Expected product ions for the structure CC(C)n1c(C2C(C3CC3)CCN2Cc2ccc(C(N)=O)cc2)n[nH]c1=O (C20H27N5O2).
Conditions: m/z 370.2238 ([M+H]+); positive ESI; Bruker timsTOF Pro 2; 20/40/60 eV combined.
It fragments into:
106.0660 30 C7H8N+
134.0610 34 C8H8NO+
243.1507 100 C15H19N2O+
370.2245 10 C20H28N5O2+
CCS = 191.2
